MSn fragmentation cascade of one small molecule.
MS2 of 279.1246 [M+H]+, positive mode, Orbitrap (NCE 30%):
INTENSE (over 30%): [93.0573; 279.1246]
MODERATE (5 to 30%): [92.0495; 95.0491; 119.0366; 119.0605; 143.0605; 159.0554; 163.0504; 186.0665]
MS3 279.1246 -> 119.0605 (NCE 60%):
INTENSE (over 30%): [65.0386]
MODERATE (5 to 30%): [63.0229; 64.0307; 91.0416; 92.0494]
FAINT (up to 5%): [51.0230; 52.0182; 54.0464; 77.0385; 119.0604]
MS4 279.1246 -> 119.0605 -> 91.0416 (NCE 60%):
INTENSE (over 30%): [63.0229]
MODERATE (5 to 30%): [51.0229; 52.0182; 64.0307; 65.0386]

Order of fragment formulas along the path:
C16H15N4O+ -(C9H8N2O)-> C7H7N2+ -(CH2N)-> C6H5N+
- Predicted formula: C16H14N4O
- Output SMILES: CC1=NN(c2ccccc2)C(=O)C1N=Nc1ccccc1
